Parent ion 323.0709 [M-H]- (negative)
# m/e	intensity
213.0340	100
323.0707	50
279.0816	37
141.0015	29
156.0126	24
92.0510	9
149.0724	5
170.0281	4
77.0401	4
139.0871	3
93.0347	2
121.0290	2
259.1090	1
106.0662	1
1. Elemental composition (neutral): C14H16N2O5S
2. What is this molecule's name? 4-({[(cyclopent-2-en-1-yl)carbamoyl]methyl}sulfamoyl)benzoic acid
3. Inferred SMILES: O=C(CNS(=O)(=O)c1ccc(C(=O)O)cc1)NC1C=CCC1
4. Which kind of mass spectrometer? Bruker timsTOF Pro 2
5. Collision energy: 20/40/60 eV combined
6. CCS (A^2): 168.7
